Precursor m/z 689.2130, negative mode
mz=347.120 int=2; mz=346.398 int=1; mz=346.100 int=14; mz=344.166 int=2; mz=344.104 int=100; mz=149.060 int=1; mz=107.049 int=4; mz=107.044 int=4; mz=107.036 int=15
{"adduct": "[2M-H]-", "formula": "C15H16ClN7O", "precursor_ion": "C30H31Cl2N14O2-", "rdbe": "11", "smiles": "Cc1nc(C(=O)NC(C)(C)c2cccc(Cl)c2)nn1-c1nnc[nH]1", "instrument": "Bruker timsTOF Pro 2", "collision_energy": "60 eV", "ccs": "250.4"}
